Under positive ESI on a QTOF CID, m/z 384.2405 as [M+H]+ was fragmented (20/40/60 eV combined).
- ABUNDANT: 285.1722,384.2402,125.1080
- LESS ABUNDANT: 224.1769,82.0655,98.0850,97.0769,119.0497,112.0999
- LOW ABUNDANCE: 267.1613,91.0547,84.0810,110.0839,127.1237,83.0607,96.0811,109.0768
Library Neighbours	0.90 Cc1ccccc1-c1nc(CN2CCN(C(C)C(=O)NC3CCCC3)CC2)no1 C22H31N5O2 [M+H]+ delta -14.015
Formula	C21H29N5O2
Smiles	Cc1ccccc1-c1nc(CN2CCN(C(C)C(=O)N3CCCC3)CC2)no1
